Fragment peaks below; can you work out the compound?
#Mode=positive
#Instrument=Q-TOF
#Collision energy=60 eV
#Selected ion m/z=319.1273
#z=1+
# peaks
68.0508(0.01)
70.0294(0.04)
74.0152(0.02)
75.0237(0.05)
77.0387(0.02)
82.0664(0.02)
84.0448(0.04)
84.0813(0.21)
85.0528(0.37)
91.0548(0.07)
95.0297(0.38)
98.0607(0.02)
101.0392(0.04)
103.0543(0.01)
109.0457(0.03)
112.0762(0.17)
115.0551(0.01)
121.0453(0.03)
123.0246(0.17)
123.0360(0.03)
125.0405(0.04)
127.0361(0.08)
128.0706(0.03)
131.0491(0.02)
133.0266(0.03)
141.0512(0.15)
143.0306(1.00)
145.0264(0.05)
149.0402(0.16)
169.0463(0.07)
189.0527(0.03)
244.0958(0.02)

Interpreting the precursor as [M+H]+ gives M = 319.1273 - 1.0073, i.e. 318.1200 Da.
formula_candidates=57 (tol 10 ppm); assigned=C14H17F3N2O3; error=+2.8 ppm; rdbe=6
Assign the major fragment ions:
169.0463 C9H7F2O+, loss of C5H11FN2O2
149.0402 C9H6FO+, loss of C5H12F2N2O2
143.0306 C7H5F2O+, loss of C7H13FN2O2
141.0512 C8H7F2+, loss of C6H11FN2O3
123.0246 C7H4FO+, loss of C7H14F2N2O2
112.0762 C6H10NO+, loss of C8H8F3NO2
91.0548 C7H7+, loss of C7H11F3N2O3
85.0528 C4H7NO+, loss of C10H11F3NO2
84.0813 C5H10N+, loss of C9H8F3NO3
Best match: 4-{2-[2-(trifluoromethyl)phenoxy]ethyl}morpholine-3-carboxamide (C14H17F3N2O3), SMILES C(COc1ccccc1C(F)(F)F)N1CCOCC1C(N)=O
